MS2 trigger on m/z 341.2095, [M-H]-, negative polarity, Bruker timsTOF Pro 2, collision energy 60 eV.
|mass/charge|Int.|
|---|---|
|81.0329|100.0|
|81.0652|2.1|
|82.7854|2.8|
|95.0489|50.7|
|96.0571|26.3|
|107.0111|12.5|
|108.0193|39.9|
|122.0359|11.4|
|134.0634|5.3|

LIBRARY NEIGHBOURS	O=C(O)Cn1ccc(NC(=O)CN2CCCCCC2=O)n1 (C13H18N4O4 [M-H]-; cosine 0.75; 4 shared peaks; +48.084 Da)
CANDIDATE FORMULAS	C18H26N6O (-0.1 ppm), C20H35ClS (+5.8 ppm), C13H32FN4O3P (-8.3 ppm); 27 CHNOPSFCl formulas within 10 ppm
FORMULA	C18H26N6O
FRAGMENTS	108.0193 C4H2N3O-, 107.0111 C4HN3O-, 96.0571 C4H6N3-
NAME	1-(1-cyclopentyl-5-methyl-1H-pyrazol-4-yl)-3-[1-(1-cyclopropylethyl)-1H-pyrazol-4-yl]urea
SMILES	Cc1c(NC(=O)Nc2cnn(C(C)C3CC3)c2)cnn1C1CCCC1
